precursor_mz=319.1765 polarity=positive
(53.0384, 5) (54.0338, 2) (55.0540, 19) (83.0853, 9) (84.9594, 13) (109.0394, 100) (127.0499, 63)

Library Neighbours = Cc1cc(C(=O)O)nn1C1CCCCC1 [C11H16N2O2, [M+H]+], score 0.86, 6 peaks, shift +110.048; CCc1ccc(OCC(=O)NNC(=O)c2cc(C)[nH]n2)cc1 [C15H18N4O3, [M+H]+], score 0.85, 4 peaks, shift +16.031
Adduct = [M+H]+
Neutral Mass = 318.1692
Formula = C16H22N4O3
Precursor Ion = C16H23N4O3+
Fragments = 127.0499 C5H7N2O2+; 109.0394 C5H5N2O+; 83.0853 C6H11+; 55.0540 C4H7+; 53.0384 C4H5+
Smiles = N1C(=O)CCC(NC(=O)c2cc(C)n(C3CCCCC3)n2)C1=O
Instrument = Orbitrap ID-X
Collision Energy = NCE 60%
